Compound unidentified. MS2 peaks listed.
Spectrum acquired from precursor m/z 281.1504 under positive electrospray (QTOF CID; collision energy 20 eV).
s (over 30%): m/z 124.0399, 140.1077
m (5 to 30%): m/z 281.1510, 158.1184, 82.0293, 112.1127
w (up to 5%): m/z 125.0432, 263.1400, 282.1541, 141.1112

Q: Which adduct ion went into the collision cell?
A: [M+H]+
Q: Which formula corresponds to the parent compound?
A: C14H20N2O4
Q: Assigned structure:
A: O=C(c1c(C)noc1C)N1C(C)CCC(C(=O)O)C1C
